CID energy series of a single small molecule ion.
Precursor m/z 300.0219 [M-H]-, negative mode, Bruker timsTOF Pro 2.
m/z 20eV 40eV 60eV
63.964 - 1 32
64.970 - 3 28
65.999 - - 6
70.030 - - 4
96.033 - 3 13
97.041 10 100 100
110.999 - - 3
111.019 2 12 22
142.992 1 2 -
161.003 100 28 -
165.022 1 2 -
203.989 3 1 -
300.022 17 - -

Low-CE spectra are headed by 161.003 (C4H5N2O3S-); high-CE spectra are headed by 97.041 (C4H5N2O-).
FRAGMENTS	161.003 C4H5N2O3S-, 97.041 C4H5N2O-, 64.970 HO2S-, 63.964 O2S-
FORMULA	C11H12ClN3O3S
SMILES	Cc1onc(N)c1S(=O)(=O)NCc1ccccc1Cl
NAME	3-amino-N-[(2-chlorophenyl)methyl]-5-methyl-1,2-oxazole-4-sulfonamide
